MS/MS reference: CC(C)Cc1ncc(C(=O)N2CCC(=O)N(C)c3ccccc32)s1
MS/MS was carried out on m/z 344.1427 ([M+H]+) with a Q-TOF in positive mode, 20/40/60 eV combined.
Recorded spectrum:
344.1433 999 "C18H22N3O2S+"
168.0486 673 "C8H10NOS+"
161.0716 127 "C9H9N2O+"
159.0921 90 "C10H11N2+"
142.0546 75 "C6H10N2S+"
140.0535 952 "C7H10NS+"
133.0766 166 "C8H9N2+"
83.9903 105 "C3H2NS+"
